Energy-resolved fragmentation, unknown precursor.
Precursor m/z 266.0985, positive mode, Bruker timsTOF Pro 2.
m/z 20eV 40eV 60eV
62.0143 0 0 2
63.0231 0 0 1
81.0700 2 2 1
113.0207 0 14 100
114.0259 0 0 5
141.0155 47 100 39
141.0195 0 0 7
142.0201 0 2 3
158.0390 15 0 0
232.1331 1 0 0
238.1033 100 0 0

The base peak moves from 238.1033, C13H14F2NO+, at the lowest energy to 113.0207, C6H3F2+, at the highest.
{"adduct": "[M+H-NH3]+", "fragments": "238.1033 C13H14F2NO+, 141.0155 C7H3F2O+, 113.0207 C6H3F2+", "formula": "C14H16F2N2O2", "smiles": "NC(=O)C1(NC(=O)c2cc(F)ccc2F)CCCCC1"}
